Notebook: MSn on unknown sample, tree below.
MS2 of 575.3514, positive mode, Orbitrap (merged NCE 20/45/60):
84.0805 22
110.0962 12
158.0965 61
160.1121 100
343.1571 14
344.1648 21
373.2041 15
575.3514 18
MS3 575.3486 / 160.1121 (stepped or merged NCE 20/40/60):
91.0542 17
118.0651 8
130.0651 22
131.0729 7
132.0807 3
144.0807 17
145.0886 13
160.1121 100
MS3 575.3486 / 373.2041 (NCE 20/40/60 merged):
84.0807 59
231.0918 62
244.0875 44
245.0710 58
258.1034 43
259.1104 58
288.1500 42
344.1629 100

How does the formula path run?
C36H43N6O+, minus C25H29N5O gives C11H14N+
C36H43N6O+, minus C13H18N2 gives C23H25N4O+
- Name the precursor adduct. [M+H]+
- Identify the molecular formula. C36H42N6O
- Translate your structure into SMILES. Cc1cn(CCN2CCN(c3ccccc3-c3cc(C#N)cc(C(=O)NCCCN4CCCC4)c3)CC2)c2ccccc12
